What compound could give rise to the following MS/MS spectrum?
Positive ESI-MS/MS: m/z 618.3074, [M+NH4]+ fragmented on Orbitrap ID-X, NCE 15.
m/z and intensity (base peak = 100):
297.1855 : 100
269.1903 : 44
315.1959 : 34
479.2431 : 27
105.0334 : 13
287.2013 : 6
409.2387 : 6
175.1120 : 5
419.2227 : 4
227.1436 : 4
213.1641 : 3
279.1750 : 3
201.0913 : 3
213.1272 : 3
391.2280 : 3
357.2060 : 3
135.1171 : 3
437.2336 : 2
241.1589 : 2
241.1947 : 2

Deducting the [M+NH4]+ adduct from the precursor gives 618.3074 - 18.0338 = 600.2736 Da.
Against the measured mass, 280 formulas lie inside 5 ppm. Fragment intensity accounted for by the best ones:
C33H41FO9 +0.2 ppm, 100%
C27H34F2N10O4 +0.5 ppm, 100%
C29H38ClFN8O3 -0.6 ppm, 99%
C36H40O8 +2.1 ppm, 100%
Candidate C36H40O8 preferred (+2.1 ppm, RDBE 17); candidates such as C33H41FO9 achieve the same coverage only with more heteroatom kinds.
So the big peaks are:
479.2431 C29H35O6+, loss of C7H9NO2
409.2387 C26H33O4+, loss of C10H11NO4
315.1959 C20H27O3+, loss of C16H17NO5
297.1855 C20H25O2+, loss of C16H19NO6
105.0334 C7H5O+, loss of C29H39NO7; benzoyl
What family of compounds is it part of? Prenol lipids / Diterpenoids
Output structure CC(=O)OC12CC(C)C(OC(=O)c3ccccc3)C1C=C(C)C(OC(=O)c1ccccc1)CC(=O)C(C)(C)C=CC(C)C2=O, formula C36H40O8.
No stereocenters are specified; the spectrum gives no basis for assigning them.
